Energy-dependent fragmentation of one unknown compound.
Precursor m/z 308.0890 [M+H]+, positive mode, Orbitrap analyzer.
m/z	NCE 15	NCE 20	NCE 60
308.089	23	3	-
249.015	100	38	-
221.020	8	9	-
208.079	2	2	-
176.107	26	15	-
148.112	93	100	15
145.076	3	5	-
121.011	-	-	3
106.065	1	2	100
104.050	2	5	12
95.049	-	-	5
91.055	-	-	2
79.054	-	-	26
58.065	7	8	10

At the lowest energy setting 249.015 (C11H9N2OS2+) is the base peak; at the highest, 106.065 (C7H8N+) is.
FORMULA	C14H17N3OS2
SMILES	Cc1nnc(SC(C(=O)NC(C)C)c2ccccc2)s1
